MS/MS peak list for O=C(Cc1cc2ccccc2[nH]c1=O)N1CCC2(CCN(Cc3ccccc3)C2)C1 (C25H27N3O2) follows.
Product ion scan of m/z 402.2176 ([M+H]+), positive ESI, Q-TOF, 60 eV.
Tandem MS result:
strong (>30%): 91.055 158.061
medium (5-30%): 130.065
weak (<5%): 96.081 103.054 128.050
CCS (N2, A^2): 194.3
